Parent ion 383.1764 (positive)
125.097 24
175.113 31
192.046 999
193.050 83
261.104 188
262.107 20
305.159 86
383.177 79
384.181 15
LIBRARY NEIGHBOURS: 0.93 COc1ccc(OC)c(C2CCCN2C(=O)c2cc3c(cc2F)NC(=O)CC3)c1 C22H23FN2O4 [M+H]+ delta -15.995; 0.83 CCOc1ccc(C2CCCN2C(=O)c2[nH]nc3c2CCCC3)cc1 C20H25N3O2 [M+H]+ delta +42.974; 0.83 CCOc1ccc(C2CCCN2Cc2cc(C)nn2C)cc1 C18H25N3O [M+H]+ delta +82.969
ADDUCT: [M+H]+
NEUTRAL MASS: 382.1693
FORMULA: C22H23FN2O3
SMILES: CCOc1ccc(C2CCCN2C(=O)c2cc3c(cc2F)NC(=O)CC3)cc1
INSTRUMENT: Bruker timsTOF Pro 2
COLLISION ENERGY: 20 eV
CCS: 186.5
